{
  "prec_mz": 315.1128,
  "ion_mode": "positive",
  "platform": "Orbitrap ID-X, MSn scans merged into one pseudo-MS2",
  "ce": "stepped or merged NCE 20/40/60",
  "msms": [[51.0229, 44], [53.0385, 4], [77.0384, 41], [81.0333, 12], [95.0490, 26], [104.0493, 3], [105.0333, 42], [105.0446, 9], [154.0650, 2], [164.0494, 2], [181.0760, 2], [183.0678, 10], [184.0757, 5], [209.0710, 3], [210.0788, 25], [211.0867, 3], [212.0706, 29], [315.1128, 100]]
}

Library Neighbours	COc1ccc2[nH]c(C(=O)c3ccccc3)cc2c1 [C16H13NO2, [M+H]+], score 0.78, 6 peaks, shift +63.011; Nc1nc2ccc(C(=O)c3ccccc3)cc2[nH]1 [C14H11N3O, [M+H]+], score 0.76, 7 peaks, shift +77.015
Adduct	[M+H]+
Candidate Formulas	C20H14N2O2 (0.0 ppm), C17H18ClF3 (+1.9 ppm), C14H20Cl2N4 (-3.1 ppm), C17H15FN2O3 (-3.7 ppm); 28 CHNOPSFCl formulas within 5 ppm
Formula	C20H14N2O2
Fragments	210.0788 C13H10N2O+, 209.0710 C13H9N2O+, 105.0446 C6H5N2+, 105.0333 C7H5O+, 104.0493 C7H6N+, 77.0384 C6H5+
Smiles	O=C(Nc1ccc2nc(-c3ccccc3)oc2c1)c1ccccc1
